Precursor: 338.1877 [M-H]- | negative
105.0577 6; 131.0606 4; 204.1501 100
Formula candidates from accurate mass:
C12H27ClFN7O (0.0 ppm), C20H25N3O2 (+0.9 ppm), C18H30NO3P (-4.0 ppm); 29 CHNOPSFCl formulas within 10 ppm
Deduce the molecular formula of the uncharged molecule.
C20H25N3O2
Which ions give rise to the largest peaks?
204.1501 C12H18N3-, 131.0606 C8H7N2-, 105.0577 C7H7N-
Does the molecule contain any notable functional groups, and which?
carboxylic acid; tertiary amine; aniline nitrogen; benzene ring; piperazine
Compound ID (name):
3-[({3-[(4-methylpiperazin-1-yl)methyl]phenyl}amino)methyl]benzoic acid
Elucidated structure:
C1CN(C)CCN1Cc1cccc(NCc2cccc(C(=O)O)c2)c1
Which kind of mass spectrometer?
Bruker timsTOF Pro 2
Which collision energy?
40 eV
CCS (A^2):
187.0
